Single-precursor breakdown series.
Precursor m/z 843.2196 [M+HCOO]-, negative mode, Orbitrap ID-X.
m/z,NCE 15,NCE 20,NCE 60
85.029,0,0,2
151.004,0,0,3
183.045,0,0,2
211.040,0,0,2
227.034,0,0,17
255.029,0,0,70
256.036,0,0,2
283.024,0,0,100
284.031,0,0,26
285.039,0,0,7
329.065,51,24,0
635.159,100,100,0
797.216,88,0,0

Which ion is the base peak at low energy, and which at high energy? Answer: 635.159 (C29H31O16-) and 283.024 (C15H7O6-), respectively.
Q: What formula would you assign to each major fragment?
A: 797.216 C35H41O21-; 635.159 C29H31O16-; 284.031 C15H8O6-; 283.024 C15H7O6-; 255.029 C14H7O5-
Q: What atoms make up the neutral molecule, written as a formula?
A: C35H42O21
Q: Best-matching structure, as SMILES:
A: c1c(OC2OC(CO)C(O)C(O)C2O)cc(O)c2c(=O)c(OC3OC(COC(C)=O)C(O)C(O)C3OC3OC(C)C(O)C(O)C3O)c(-c3ccc(O)cc3)oc12
